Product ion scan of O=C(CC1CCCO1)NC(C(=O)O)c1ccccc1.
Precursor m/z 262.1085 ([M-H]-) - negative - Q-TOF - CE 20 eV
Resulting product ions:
132.0419	25
146.0608	18
188.1020	23
188.1069	77
200.1062	27
218.1179	100
Ion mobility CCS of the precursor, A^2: 246.3
